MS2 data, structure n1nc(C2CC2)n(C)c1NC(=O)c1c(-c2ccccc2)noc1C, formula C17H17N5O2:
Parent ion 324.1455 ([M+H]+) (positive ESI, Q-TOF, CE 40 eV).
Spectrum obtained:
> 30 % | 144.0452
5–30 % | 139.0986 116.0504 77.0388 165.0777
